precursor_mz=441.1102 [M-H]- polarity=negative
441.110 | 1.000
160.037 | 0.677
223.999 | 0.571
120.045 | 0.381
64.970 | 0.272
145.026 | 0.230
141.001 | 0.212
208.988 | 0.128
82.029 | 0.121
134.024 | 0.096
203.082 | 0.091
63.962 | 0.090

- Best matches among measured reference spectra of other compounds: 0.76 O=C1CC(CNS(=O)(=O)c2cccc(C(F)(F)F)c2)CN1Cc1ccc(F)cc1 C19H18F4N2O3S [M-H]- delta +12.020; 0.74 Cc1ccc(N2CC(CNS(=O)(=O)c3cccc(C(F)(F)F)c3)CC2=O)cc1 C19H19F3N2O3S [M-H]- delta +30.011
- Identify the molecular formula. C20H21F3N2O4S
- Best-matching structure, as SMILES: CCOc1ccc(N2CC(CNS(=O)(=O)c3ccccc3C(F)(F)F)CC2=O)cc1
- Instrument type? Orbitrap ID-X
- CE: merged NCE 20/45/60
